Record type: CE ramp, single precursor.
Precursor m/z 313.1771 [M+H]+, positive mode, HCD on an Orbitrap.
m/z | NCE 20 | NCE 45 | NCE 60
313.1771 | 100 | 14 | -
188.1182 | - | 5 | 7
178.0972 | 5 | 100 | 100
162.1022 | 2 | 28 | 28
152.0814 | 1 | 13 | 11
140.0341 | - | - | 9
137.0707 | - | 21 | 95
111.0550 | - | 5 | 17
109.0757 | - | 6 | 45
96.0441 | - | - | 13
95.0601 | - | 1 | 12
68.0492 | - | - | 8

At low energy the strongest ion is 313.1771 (C16H21N6O+), but at high energy 178.0972 (C9H12N3O+) outgrows it.
Which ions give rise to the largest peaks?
178.0972 C9H12N3O+; 162.1022 C9H12N3+; 152.0814 C7H10N3O+; 137.0707 C7H9N2O+; 111.0550 C5H7N2O+
Predicted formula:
C16H20N6O
Suggested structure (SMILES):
COc1cc(N2CCN(c3ccnc(C4CC4)n3)CC2)ncn1
